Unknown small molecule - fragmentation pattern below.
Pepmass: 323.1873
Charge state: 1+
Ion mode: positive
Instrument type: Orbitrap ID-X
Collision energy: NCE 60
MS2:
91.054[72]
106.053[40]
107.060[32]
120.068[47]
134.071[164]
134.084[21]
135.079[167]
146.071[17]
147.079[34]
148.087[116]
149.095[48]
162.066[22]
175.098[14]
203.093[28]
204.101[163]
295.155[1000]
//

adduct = [M+H]+
neutral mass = 322.1794
precursor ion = C19H23N4O+
fragments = 295.155 C17H19N4O+; 204.101 C10H12N4O+; 148.087 C8H10N3+; 135.079 C7H9N3+; 134.071 C7H8N3+
neutral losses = C2H4 (ethylene) to 295.155
diagnostic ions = 91.054 = benzyl/tropylium
formula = C19H22N4O
rdbe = 11
groups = lactam; aniline nitrogen; benzene ring; piperazine; pyrimidine
smiles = O=C1CN(c2cc(C3CCC3)ncn2)CCN1Cc1ccccc1
name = 1-Benzyl-4-(6-cyclobutylpyrimidin-4-yl)piperazin-2-one
